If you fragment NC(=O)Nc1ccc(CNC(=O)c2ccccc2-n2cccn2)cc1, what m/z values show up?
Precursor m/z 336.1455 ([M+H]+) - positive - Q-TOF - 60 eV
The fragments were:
mz,intensity,formula
77.039,172,C6H5+
79.055,78,C6H7+
89.039,205,C7H5+
90.034,30,C6H4N+
92.049,21,C6H6N+
102.034,77,C7H4N+
104.026,51,
104.050,35,C7H6N+
106.066,999,C7H8N+
115.055,44,
116.050,520,C8H6N+
128.050,77,C9H6N+
130.030,143,C8H4NO+
142.054,53,C9H6N2+
143.062,65,C9H7N2+
144.046,209,
145.041,220,C8H5N2O+
153.045,67,C10H5N2+
171.056,918,C10H7N2O+
